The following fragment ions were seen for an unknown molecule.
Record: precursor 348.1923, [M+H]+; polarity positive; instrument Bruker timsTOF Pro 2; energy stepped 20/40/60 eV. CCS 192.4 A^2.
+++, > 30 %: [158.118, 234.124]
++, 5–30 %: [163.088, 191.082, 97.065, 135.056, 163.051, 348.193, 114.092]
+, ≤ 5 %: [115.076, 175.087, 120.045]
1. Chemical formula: C18H25N3O4
2. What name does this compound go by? [4-({[3-(4-ethoxyphenyl)-1,2,4-oxadiazol-5-yl]methyl}(methyl)amino)oxan-4-yl]methanol
3. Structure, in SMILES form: CCOc1ccc(-c2noc(CN(C)C3(CO)CCOCC3)n2)cc1
